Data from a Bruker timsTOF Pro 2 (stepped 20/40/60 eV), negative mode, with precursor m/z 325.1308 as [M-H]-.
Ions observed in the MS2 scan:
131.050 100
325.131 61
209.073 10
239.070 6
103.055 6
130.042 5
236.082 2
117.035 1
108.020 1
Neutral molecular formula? C17H18N4O3
Which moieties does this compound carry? amide; benzene ring; pyrazole
Annotated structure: CN(C)C(=O)Cn1cc(NC(=O)C2=Cc3ccccc3OC2)cn1
